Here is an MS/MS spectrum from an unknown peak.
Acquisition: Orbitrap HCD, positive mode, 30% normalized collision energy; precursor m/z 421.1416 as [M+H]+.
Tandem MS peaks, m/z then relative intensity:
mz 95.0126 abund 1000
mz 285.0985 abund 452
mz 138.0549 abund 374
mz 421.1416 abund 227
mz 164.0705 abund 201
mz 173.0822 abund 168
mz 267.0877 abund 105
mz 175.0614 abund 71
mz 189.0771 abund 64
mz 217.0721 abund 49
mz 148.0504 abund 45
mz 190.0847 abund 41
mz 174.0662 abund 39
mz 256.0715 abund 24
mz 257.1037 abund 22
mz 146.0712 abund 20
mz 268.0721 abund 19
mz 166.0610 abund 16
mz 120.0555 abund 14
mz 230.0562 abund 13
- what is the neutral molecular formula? C21H17FN6O3
- Canonical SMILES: O=C(c1ccco1)N1CCN(c2ncncc2-c2nc(-c3ccccc3F)no2)CC1
